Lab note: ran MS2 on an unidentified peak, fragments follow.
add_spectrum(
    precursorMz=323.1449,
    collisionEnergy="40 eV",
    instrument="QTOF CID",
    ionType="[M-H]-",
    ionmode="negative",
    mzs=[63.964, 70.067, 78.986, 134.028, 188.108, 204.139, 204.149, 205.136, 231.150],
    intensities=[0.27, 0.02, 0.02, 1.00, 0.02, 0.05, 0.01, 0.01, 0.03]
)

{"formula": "C16H24N2O3S", "smiles": "CC(C)(CNC(=O)N1CCS(=O)(=O)CC1)Cc1ccccc1"}
